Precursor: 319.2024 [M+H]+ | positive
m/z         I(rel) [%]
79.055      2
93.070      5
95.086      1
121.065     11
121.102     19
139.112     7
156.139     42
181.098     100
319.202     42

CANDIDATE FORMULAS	C18H26N2O3 (+2.5 ppm), C17H31ClO3 (-3.3 ppm), C12H27N6O2P (+5.7 ppm), C18H29ClF2 (+8.0 ppm); 17 CHNOPSFCl formulas within 10 ppm
FORMULA	C18H26N2O3
SMILES	CC(NC(=O)NC1CCOC12CCCCC2)c1cccc(O)c1
INSTRUMENT	Bruker timsTOF Pro 2
COLLISION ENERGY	20 eV
CCS	173.5
